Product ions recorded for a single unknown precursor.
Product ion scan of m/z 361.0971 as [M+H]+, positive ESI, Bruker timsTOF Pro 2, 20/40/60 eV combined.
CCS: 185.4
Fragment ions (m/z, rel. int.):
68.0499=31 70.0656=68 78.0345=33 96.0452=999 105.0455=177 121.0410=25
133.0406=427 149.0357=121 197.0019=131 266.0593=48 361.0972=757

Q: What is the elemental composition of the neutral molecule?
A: C16H16N4O4S
Q: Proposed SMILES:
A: O=c1[nH]c2ccc(S(=O)(=O)N3CCC(Oc4cccnc4)C3)cc2[nH]1
Q: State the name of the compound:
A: 5-{[3-(pyridin-3-yloxy)pyrrolidin-1-yl]sulfonyl}-2,3-dihydro-1H-1,3-benzodiazol-2-one
